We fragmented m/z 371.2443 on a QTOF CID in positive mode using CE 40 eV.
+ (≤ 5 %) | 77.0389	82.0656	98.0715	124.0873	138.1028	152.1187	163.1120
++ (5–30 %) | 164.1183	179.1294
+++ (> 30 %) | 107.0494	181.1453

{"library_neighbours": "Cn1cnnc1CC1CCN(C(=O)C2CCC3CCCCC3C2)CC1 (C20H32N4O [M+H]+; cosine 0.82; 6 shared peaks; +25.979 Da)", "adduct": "[M+H]+", "neutral_mass": "370.2369", "formula": "C21H30N4O2", "fragments": "181.1453 C9H17N4+; 179.1294 C9H15N4+; 164.1183 C9H14N3+; 138.1028 C7H12N3+; 107.0494 C7H7O+", "groups": "amide; benzene ring; piperidine", "smiles": "CCc1nc(C2CCN(C(=O)Cc3ccc(OCC(C)C)cc3)CC2)n[nH]1", "name": "1-[4-(5-ethyl-1H-1,2,4-triazol-3-yl)piperidin-1-yl]-2-[4-(2-methylpropoxy)phenyl]ethan-1-one"}
